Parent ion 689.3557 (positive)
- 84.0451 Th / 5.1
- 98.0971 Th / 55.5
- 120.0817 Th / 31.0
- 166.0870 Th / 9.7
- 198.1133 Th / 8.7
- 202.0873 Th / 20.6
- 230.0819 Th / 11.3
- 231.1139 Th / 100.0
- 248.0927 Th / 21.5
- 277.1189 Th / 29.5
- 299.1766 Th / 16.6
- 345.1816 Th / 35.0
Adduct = [2M+H]+
Formula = C19H24N2O4
Rdbe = 9
Groups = carboxylic acid, amide, lactam, benzene ring
Smiles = O=C(NC(Cc1ccccc1)C(=O)O)C1CC(=O)N(C2CCCC2)C1
Instrument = Bruker timsTOF Pro 2
Collision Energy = 60 eV
Ccs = 250.5
